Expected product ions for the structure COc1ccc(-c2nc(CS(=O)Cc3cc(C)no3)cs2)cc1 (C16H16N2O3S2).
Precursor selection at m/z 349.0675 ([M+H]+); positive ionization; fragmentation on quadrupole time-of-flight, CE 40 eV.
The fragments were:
tall (>30%): [205.0559 [C11H11NOS+]]
medium (5-30%): [134.0603, 204.0481 [C11H10NOS+]]
short (<5%): [190.0323 [C10H8NOS+], 70.9957, 177.0374]
Ion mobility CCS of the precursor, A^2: 173.5
